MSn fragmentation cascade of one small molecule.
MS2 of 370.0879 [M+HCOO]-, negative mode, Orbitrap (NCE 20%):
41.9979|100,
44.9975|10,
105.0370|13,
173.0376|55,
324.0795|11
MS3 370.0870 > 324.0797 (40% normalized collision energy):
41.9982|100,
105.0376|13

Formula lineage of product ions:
C15H17FN3O5S- -(CHFN)-> C14H16N2O5S-
1. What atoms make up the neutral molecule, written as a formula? C14H16FN3O3S
2. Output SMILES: CCOCCSc1nnc(CNC(=O)c2ccc(F)cc2)o1
